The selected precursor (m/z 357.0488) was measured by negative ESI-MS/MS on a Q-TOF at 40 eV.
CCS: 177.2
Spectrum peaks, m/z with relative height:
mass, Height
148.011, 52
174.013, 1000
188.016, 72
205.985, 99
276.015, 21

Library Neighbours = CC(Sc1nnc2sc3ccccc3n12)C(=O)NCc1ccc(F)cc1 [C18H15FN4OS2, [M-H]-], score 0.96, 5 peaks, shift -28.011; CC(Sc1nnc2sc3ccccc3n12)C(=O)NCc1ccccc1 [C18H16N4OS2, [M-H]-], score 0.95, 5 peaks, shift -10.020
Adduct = [M-H]-
Candidate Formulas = C16H14N4O2S2 (+0.7 ppm), C9H15ClF4N2O6 (+1.7 ppm), C10H14ClF3N6OS (-8.3 ppm); 154 CHNOPSFCl formulas within 10 ppm
Formula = C16H14N4O2S2
Fragments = 205.985 C8H4N3S2-, 174.013 C8H4N3S-
Smiles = CC(Sc1nnc2sc3ccccc3n12)C(=O)NCc1ccco1
